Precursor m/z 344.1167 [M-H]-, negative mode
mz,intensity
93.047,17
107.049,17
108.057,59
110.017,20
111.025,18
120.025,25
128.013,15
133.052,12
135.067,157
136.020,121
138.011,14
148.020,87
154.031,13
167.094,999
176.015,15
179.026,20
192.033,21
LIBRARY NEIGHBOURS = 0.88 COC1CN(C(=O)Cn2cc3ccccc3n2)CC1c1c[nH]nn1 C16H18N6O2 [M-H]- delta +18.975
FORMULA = C16H16FN5O3
FRAGMENTS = 167.094 C7H11N4O-, 136.020 C7H3FNO-, 135.067 C6H7N4-
NAME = 2-(5-fluoro-1,2-benzoxazol-3-yl)-1-[(3S,4S)-3-methoxy-4-(1H-1,2,3-triazol-4-yl)pyrrolidin-1-yl]ethan-1-one
SMILES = [nH]1cc(C2CN(C(=O)Cc3noc4ccc(F)cc34)CC2OC)nn1
INSTRUMENT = Bruker timsTOF Pro 2
COLLISION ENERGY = 40 eV
CCS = 179.8
